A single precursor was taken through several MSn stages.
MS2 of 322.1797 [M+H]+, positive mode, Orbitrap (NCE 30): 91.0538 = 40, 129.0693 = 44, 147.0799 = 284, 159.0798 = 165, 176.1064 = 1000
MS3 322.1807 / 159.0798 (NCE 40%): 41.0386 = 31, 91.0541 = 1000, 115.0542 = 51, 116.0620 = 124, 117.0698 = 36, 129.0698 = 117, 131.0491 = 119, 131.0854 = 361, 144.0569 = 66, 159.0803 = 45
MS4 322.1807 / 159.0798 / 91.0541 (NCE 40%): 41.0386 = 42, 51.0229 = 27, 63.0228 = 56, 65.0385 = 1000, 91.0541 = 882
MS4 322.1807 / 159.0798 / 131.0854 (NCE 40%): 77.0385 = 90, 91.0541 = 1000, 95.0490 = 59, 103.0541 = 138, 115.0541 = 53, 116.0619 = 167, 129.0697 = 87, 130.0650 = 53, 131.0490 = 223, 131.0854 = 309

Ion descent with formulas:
C21H24NO2+, minus C10H13NO gives C11H11O+, minus C4H4O gives C7H7+
C21H24NO2+, minus C10H13NO gives C11H11O+, minus CO gives C10H11+
{"formula": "C21H23NO2", "smiles": "O=C(CCCc1ccccc1)NCCCc1cc2ccccc2o1"}
